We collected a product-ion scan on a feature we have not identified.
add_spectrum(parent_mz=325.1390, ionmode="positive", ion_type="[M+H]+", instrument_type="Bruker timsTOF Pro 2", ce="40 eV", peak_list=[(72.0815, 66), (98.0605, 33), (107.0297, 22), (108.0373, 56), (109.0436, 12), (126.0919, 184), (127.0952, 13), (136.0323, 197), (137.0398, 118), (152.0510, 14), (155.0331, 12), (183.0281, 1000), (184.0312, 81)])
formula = C16H21FN2O2S
smiles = CSCc1cc(C(=O)NCCC(=O)N2CCCC2)ccc1F
